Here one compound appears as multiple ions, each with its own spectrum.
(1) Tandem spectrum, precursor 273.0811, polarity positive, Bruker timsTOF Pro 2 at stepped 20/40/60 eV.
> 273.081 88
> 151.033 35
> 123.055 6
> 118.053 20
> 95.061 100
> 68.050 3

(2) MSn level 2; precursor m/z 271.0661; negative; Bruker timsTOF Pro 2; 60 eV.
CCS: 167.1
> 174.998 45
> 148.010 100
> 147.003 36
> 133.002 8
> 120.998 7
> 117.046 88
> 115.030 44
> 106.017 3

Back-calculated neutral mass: 272.0738 from 273.0811 as [M+H]+; 272.0734 from 271.0661 as [M-H]-.
Molecular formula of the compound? C13H12N4OS
Major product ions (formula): from the [M-H]- precursor, 174.998 C8H3N2OS-, 148.010 C7H4N2S-, 147.003 C7H3N2S-
Canonical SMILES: s1ncc2cc(NC(=O)Cc3cnn(C)c3)ccc12
Library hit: N-(1,2-benzothiazol-5-yl)-2-(1-methyl-1H-pyrazol-4-yl)acetamide
